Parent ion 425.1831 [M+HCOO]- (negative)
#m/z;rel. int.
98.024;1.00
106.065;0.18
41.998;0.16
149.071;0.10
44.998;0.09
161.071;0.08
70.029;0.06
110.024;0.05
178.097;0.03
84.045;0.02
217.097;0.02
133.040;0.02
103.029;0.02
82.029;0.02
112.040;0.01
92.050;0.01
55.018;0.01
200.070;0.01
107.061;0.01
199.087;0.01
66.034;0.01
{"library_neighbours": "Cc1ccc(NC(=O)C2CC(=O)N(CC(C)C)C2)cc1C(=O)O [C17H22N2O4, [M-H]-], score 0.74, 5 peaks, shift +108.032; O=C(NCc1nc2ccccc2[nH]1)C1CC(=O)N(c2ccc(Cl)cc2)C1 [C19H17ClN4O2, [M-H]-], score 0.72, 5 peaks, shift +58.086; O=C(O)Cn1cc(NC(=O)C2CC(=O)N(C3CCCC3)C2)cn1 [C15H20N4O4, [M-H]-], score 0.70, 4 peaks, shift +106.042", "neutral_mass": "380.1848", "formula": "C21H24N4O3", "precursor_ion": "C22H25N4O5-", "diagnostic_ions": "41.998 = cyanate", "smiles": "O=C(CCNC(=O)C1CC(=O)N(Cc2ccccc2)C1)NCc1cccnc1", "instrument": "Orbitrap ID-X", "collision_energy": "NCE 60"}
